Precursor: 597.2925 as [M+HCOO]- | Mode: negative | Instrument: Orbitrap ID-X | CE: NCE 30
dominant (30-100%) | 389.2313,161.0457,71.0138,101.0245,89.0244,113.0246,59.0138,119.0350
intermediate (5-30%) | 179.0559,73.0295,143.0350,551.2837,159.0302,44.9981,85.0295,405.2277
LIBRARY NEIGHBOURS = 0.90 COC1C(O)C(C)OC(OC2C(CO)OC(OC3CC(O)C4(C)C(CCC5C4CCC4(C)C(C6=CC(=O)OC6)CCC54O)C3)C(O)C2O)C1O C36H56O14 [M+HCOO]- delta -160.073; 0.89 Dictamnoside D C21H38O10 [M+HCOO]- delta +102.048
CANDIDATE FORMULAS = C29H44O10 (+1.5 ppm), C21H39F3N10O2S (+2.3 ppm), C19H47F2N8O2PS2 (-4.7 ppm); 146 CHNOPSFCl formulas within 5 ppm
FORMULA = C29H44O10
RDBE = 8
CLASS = Steroid lactones
GROUPS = lactone; alcohol; glycoside; steroid-type tetracycle
SMILES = CC12CCC(OC3OC(CO)C(O)C(O)C3O)CC1(O)CCC1C2CCC2(C)C(C3=CC(=O)OC3)CCC12O
MAIN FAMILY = Apocynaceae
